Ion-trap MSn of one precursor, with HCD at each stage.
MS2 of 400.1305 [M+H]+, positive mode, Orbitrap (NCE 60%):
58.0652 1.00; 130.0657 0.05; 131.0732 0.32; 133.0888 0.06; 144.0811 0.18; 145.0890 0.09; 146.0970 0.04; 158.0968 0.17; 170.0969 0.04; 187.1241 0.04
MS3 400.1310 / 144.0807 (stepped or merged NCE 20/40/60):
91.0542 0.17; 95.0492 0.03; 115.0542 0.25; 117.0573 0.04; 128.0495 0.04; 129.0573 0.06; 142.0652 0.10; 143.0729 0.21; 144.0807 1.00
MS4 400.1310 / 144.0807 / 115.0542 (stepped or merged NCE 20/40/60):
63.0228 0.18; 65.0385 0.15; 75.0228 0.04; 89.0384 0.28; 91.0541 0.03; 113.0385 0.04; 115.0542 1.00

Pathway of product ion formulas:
C18H21F3N3O2S+, minus C8H11F3N2O2S gives C10H10N+, minus CH3N gives C9H7+
FORMULA	C18H20F3N3O2S
SMILES	Cc1ccc2c(c1)C1CN(C)CCC1N2S(=O)(=O)c1c[nH]c(C(F)(F)F)c1
